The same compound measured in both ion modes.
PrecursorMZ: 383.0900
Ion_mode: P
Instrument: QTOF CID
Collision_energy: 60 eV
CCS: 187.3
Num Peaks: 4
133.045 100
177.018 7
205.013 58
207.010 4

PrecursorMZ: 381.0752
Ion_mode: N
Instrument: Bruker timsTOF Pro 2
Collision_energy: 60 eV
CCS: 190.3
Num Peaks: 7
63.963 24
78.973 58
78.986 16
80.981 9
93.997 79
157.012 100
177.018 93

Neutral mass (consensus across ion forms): 382.0827 from 383.0900 as [M+H]+; 382.0825 from 381.0752 as [M-H]-
Q: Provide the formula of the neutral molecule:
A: C17H19FN2O3S2
Q: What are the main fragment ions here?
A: from the [M+H]+ precursor, 205.013 C11H6FOS+; 177.018 C10H6FS+
Q: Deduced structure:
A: CS(=O)(=O)NC1CCCN(C(=O)c2ccc(-c3ccccc3F)s2)C1
